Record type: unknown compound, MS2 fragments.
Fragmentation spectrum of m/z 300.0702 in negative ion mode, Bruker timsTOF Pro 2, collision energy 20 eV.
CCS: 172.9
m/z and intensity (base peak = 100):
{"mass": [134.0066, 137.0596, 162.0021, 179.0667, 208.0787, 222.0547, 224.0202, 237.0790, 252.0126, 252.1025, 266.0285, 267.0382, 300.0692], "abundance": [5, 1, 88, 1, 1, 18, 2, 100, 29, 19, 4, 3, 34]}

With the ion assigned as [M-H]-, the free molecule has mass 300.0702 + 1.0073 = 301.0775.
Taking C16H15NO3S from the 45 candidates at 10 ppm (+0.7 ppm error, RDBE 10).
Fragments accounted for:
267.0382 C15H9NO2S-, loss of CH5O
266.0285 C15H8NO2S-, loss of CH6O
252.0126 C14H6NO2S-, loss of C2H8O
162.0021 C8H4NOS-, loss of C8H10O2
134.0066 C7H4NS-, loss of C9H10O3
Product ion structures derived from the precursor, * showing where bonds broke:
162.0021 *S(=O)Cc1ccc(C#N)cc1
We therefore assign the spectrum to COc1ccc(S(=O)Cc2ccc(C#N)cc2)cc1OC, a compound of formula C16H15NO3S.
